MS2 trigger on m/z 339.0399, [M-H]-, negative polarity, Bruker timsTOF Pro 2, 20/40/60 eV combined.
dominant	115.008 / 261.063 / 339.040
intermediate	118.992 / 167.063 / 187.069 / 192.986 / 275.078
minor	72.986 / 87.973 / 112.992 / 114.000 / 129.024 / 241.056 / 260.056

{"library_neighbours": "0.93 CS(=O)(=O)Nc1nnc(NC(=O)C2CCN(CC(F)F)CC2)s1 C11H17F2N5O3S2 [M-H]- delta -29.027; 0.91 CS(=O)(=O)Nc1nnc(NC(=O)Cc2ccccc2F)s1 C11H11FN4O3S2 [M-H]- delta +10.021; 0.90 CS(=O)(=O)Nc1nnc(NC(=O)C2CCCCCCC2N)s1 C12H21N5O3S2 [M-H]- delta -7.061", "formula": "C10H14F2N4O3S2", "smiles": "CS(=O)(=O)Nc1nnc(NC(=O)C2CCCC(F)(F)C2)s1"}
